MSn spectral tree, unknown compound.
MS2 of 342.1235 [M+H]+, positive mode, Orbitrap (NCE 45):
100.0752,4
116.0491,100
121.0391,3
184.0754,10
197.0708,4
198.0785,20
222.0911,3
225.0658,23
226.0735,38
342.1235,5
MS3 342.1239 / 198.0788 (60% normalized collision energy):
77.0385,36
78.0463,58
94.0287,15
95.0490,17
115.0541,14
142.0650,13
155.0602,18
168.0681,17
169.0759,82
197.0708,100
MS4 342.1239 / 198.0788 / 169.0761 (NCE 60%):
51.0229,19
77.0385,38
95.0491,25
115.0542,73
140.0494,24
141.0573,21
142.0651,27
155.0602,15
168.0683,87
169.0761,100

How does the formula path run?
C21H16N3O2+, minus C9H6NO gives C12H10N2O+, minus CHO gives C11H9N2+
1. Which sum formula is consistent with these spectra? C21H15N3O2
2. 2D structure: Cc1ccc2c(c1)N(Cc1ccc(C#N)cc1)C(=O)c1cccnc1O2
